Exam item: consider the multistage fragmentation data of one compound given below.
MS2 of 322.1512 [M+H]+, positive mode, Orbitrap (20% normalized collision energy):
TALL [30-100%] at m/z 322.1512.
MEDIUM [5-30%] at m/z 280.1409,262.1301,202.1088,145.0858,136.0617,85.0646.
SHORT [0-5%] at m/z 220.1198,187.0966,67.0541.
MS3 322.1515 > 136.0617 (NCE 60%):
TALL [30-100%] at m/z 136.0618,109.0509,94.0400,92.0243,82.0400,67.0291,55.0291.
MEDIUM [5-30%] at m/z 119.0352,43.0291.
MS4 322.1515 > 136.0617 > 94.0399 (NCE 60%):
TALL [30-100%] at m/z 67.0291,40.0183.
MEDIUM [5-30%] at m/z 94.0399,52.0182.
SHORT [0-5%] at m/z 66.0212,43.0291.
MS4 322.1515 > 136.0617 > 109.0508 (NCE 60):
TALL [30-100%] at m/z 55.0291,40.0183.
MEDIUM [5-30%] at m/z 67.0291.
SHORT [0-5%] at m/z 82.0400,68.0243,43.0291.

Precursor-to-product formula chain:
C14H20N5O4+ -(C9H14O4)-> C5H6N5+ -(CH2N2)-> C4H4N3+
C14H20N5O4+ -(C9H14O4)-> C5H6N5+ -(CHN)-> C4H5N4+
formula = C14H19N5O4
class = Imidazopyrimidines / Purines and purine derivatives
smiles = CC(=O)OCC(CCn1cnc2cnc(N)nc21)COC(C)=O
name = famciclovir
